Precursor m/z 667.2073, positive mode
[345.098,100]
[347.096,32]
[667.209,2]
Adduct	[2M+Na]+
Formula	C16H19ClN2O3
Instrument	Bruker timsTOF Pro 2
Collision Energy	20 eV
Ccs	243.2
